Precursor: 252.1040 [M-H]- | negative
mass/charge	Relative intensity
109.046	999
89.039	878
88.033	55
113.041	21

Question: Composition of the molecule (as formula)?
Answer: C13H16FNO3
Question: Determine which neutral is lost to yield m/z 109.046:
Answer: C6H9NO3
Question: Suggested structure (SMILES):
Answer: O=C(Cc1cccc(F)c1)NCC1(O)CCOC1
Question: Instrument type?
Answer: Bruker timsTOF Pro 2
Question: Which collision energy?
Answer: 60 eV
Question: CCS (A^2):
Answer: 158.2
